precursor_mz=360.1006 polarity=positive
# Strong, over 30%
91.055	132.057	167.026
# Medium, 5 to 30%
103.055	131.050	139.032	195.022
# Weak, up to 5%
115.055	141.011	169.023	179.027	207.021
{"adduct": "[M+H]+", "neutral_mass": "359.0924", "formula": "C19H18ClNO4", "fragments": "207.021 C11H8ClO2+, 167.026 C9H8ClO+, 139.032 C8H8Cl+, 131.050 C9H7O+, 103.055 C8H7+, 91.055 C7H7+", "smiles": "O=C(O)CN(Cc1ccccc1)C(=O)C1COc2ccc(Cl)cc2C1", "instrument": "Bruker timsTOF Pro 2", "collision_energy": "40 eV", "ccs": "184.0"}
